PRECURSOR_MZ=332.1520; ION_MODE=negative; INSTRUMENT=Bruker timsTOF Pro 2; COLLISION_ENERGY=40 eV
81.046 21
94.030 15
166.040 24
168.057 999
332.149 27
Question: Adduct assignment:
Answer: [M-H]-
Question: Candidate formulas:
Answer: C19H19N5O (+0.9 ppm), C19H27NS2 (+2.4 ppm), C18H24ClN3O (-4.5 ppm), C13H21F2N5O3 (-5.9 ppm); 35 CHNOPSFCl formulas within 10 ppm
Question: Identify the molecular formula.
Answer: C19H19N5O
Question: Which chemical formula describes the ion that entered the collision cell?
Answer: C19H18N5O-
Question: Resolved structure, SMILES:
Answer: Cn1ccnc1C1OCCC1CNc1c(C#N)cnc2ccccc12
